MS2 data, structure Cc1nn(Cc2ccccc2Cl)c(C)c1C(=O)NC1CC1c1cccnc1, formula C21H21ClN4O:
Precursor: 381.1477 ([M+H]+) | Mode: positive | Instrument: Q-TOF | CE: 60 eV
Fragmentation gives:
intense: 125.016 [C7H6Cl+]
moderate: 89.039 [C7H5+] 99.000
faint: 91.054 [C7H7+] 117.058 [C8H7N+] 118.065 [C8H8N+] 123.056 [C6H7N2O+]
